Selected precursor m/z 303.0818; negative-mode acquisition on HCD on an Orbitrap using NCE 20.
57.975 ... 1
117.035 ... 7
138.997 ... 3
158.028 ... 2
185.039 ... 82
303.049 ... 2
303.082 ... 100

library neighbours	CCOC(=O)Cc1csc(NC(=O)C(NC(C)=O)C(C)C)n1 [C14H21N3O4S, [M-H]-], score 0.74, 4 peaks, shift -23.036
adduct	[M-H]-
candidate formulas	C13H10F2N6O (+2.2 ppm), C12H14F6O2 (-2.4 ppm), C15H16N2O3S (+3.0 ppm); 26 CHNOPSFCl formulas within 5 ppm
formula	C15H16N2O3S
precursor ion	C15H15N2O3S-
smiles	CCOC(=O)Cc1csc(NC(=O)Cc2ccccc2)n1
